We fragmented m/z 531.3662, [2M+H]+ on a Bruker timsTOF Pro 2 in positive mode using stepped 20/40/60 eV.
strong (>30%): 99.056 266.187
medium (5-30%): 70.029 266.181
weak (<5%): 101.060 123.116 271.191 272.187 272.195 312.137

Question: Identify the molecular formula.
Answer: C14H23N3O2
Question: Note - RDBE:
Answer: 5
Question: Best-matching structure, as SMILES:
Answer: C1CC(C)CC(CCNC(=O)NCc2ccon2)C1
Question: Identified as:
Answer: 1-[2-(3-methylcyclohexyl)ethyl]-3-[(1,2-oxazol-3-yl)methyl]urea
